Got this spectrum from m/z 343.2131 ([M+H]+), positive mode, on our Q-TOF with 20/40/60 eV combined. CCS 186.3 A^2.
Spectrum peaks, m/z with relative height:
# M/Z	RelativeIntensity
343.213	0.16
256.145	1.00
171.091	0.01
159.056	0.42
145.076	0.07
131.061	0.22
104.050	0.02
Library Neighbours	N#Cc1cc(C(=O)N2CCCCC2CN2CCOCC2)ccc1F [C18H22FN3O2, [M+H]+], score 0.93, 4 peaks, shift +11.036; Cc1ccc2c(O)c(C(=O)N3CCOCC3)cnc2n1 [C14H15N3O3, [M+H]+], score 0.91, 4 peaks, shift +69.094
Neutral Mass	342.2056
Candidate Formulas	C19H26N4O2 (+0.7 ppm), C15H31FO7 (+1.3 ppm), C16H27FN4O3 (-2.6 ppm), C14H26F4N4O (+4.5 ppm); 33 CHNOPSFCl formulas within 10 ppm
Formula	C19H26N4O2
Precursor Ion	C19H27N4O2+
Smiles	Cc1nc2cc(C(=O)N3CCCCC3CN3CCOCC3)ccc2[nH]1
